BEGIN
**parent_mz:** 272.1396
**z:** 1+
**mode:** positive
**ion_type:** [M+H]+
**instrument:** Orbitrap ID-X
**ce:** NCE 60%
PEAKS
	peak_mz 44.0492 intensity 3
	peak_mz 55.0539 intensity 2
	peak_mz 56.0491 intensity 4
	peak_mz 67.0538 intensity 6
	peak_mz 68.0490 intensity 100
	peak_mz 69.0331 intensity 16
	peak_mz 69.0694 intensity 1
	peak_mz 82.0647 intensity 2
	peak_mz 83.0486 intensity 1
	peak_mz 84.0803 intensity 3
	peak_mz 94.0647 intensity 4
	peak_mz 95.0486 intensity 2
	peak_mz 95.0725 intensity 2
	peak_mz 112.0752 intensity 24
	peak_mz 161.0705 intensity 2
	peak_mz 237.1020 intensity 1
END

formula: C15H17N3O2
smiles: O=C(CC1CCNC1)Nc1cccc(-c2cnco2)c1
